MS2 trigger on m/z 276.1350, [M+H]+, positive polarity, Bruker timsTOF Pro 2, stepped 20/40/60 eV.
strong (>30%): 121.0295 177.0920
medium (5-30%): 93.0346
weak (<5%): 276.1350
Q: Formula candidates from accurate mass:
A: C11H18FN3O4 (-1.5 ppm), C14H17N3O3 (+2.7 ppm), C11H21ClF3NO (+4.9 ppm), C12H14FN7 (-6.4 ppm); 17 CHNOPSFCl formulas within 10 ppm
Q: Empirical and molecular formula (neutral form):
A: C14H17N3O3
Q: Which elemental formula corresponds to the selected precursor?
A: C14H18N3O3+
Q: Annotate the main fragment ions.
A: 177.0920 C11H13O2+; 121.0295 C7H5O2+; 93.0346 C6H5O+
Q: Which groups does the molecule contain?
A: amide, benzene ring
Q: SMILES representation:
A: Cc1nonc1NC(=O)c1ccc(OCC(C)C)cc1
Q: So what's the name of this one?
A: N-(4-methyl-1,2,5-oxadiazol-3-yl)-4-(2-methylpropoxy)benzamide
